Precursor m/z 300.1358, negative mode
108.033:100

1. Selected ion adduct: [M-H]-
2. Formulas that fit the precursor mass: C9H25ClN5O2P (-1.2 ppm), C16H19N3O3 (+1.4 ppm), C12H23F3NO2P (+4.1 ppm), C8H24ClN7OS (-6.9 ppm), C13H23N3O3S (-9.8 ppm); 31 CHNOPSFCl formulas within 10 ppm
3. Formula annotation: C16H19N3O3
4. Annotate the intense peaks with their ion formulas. 108.033 C5H4N2O-
5. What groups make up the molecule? methoxy; urea; benzene ring; pyridine
6. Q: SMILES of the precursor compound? CCNC(=O)Nc1ccc(Oc2ccc(C)cc2OC)nc1
7. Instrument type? Bruker timsTOF Pro 2
8. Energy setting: 60 eV
9. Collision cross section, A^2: 181.6
